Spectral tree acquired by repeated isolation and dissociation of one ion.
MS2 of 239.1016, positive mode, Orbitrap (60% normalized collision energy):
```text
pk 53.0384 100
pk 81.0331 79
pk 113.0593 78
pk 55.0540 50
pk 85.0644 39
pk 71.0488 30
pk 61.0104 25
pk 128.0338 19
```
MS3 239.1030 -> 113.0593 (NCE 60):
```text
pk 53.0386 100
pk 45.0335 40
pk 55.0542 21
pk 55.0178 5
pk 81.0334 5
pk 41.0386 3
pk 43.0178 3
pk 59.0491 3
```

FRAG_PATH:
C11H15N2O4+ -(C5H6N2O2)-> C6H9O2+
Q: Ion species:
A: [M+H-H2O]+
Q: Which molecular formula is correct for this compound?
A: C11H16N2O5
Q: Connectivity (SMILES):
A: n1oc(C)cc1C(=O)NC(C)(COC)CC(=O)O
